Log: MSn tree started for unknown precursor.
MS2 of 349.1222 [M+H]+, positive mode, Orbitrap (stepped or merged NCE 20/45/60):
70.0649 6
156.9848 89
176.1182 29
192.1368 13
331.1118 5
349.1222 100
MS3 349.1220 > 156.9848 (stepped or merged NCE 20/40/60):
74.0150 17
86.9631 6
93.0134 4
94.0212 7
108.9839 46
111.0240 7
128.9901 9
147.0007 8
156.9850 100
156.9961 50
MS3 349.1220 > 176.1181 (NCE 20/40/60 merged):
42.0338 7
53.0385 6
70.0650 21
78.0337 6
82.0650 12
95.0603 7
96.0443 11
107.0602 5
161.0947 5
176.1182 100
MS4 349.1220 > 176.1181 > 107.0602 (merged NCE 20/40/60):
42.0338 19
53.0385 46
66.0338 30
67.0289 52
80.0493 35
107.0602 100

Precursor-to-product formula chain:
C17H19ClFN4O+ -(C10H16N4)-> C7H3ClFO+
C17H19ClFN4O+ -(C7H5ClFNO)-> C10H14N3+ -(C4H7N)-> C6H7N2+
{"formula": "C17H18ClFN4O", "smiles": "Cc1cc(CNC(=O)c2ccc(F)cc2Cl)nc(N2CCCC2)n1"}
